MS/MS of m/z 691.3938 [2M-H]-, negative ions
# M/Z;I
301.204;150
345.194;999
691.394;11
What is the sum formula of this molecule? C18H26N4O3
Which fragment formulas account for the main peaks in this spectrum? 345.194 C18H25N4O3-, 301.204 C17H25N4O-
Equivalents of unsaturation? 8
functional_groups: carboxylic acid, amide, piperidine
Putative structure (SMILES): C1C=CCC1(C(=O)O)C(=O)N1CCC(Cc2n[nH]c(C(C)C)n2)CC1
Instrument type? Bruker timsTOF Pro 2
Collision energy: 20 eV
Collision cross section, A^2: 264.9
